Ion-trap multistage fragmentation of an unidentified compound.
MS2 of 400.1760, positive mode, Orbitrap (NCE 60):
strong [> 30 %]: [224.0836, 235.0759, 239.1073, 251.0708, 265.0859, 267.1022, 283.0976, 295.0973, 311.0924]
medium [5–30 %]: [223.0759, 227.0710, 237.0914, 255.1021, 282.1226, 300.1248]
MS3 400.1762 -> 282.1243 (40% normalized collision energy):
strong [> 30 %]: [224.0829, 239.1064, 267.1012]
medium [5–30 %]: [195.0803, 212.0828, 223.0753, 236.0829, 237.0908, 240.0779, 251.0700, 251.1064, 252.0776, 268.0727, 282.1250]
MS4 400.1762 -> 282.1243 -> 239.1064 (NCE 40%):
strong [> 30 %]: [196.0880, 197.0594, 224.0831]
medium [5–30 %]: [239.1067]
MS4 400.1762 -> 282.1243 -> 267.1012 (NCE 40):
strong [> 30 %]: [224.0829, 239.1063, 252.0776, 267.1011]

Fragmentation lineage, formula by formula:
C22H26NO6+ -(C4H8NO3)-> C18H18O3+ -(C2H3O)-> C16H15O2+
C22H26NO6+ -(C4H8NO3)-> C18H18O3+ -(CH3)-> C17H15O3+
- Adduct: [M+H]+
- What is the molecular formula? C22H25NO6
- How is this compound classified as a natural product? Alkaloids / Tyrosine alkaloids
- Compound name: colchicine
- Any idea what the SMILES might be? COc1cc2c(c(OC)c1OC)-c1ccc(OC)c(=O)cc1C(NC(C)=O)CC2
- In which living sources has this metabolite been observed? Colchicum autumnale, Colchicum speciosum, among others
